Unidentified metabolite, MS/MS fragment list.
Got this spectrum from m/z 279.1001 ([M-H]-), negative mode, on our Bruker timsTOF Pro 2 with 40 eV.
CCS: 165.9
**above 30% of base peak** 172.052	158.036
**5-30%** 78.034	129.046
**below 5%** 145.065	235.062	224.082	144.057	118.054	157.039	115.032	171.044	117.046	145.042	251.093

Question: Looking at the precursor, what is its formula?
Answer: C14H11N6O-
Question: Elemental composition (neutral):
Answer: C14H12N6O
Question: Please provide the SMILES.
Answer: Cc1ccc(NC(=O)c2ccncc2)cc1-n1cnnn1
Question: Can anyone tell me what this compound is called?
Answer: N-[4-methyl-3-(1H-1,2,3,4-tetrazol-1-yl)phenyl]pyridine-4-carboxamide
